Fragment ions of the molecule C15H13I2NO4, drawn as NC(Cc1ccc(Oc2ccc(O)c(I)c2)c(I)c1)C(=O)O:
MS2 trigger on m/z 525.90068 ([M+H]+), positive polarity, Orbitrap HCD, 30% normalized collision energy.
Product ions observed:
Abundant, above 30% of base peak: 479.89481	381.96988	352.99066	244.96989
Less abundant, 5-30%: 466.86322	339.95938	337.98068	336.97244	335.96442	324.97244	311.96460	255.06535	245.97798	237.05490	234.92516	227.07060	211.07573
Low abundance, below 5%: 508.87332	226.08641	210.06789
